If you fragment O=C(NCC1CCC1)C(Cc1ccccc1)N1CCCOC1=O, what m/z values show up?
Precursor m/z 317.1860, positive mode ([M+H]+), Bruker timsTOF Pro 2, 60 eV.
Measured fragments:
68.049(3)  77.039(31)  79.054(26)  91.054(100)  102.047(4)  103.054(39)  104.050(4)  104.062(23)  105.070(91)  115.055(15)  117.058(28)  117.070(7)  118.066(42)  127.054(5)  128.063(36)  130.066(65)  132.081(16)  144.081(18)  158.097(5)  160.112(14)
Ion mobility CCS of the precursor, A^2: 174.7
